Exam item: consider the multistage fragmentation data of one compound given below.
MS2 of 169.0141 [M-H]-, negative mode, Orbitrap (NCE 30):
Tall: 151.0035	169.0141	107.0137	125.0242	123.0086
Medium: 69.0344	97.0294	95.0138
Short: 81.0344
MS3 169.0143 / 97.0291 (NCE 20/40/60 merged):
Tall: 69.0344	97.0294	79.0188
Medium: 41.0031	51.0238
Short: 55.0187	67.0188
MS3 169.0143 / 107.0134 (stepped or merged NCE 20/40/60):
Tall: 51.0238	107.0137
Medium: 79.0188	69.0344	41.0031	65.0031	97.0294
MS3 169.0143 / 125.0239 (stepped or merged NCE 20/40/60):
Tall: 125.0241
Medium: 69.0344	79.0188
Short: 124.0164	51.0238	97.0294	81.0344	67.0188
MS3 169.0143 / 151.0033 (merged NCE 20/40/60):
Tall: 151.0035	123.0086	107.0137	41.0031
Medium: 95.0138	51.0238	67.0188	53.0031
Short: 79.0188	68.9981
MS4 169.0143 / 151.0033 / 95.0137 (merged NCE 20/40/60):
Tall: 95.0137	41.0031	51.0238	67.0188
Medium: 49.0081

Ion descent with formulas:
C7H5O5-, minus C2O3 gives C5H5O2-
C7H5O5-, minus CH2O3 gives C6H3O2-
C7H5O5-, minus CO2 gives C6H5O3-
C7H5O5-, minus H2O gives C7H3O4-, minus C2O2 gives C5H3O2-
{"formula": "C7H6O5", "class": "Benzene and substituted derivatives / Benzoic acids and derivatives", "smiles": "O=C(O)c1ccc(O)c(O)c1O", "name": "2,3,4-TRIHYDROXYBENZOIC ACID"}
